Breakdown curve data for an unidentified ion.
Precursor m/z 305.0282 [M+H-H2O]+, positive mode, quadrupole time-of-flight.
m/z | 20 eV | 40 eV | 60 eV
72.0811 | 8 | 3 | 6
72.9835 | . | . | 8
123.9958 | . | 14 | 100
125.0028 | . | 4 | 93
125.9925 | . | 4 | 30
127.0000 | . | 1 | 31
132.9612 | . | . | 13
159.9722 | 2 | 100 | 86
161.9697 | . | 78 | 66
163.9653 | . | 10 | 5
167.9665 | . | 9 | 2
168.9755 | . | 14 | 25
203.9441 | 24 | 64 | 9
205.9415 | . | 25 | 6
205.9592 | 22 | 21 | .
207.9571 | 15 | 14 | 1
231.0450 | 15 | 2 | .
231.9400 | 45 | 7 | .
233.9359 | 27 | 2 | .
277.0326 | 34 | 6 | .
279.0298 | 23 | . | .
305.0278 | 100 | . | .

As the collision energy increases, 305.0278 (C12H15Cl2N2OS+) gives way to 123.9958 (C6H3ClN+) as the dominant ion.
FORMULA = C12H16Cl2N2O2S
SMILES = CCN(CC)C(=O)CS(=O)Cc1ncc(Cl)cc1Cl
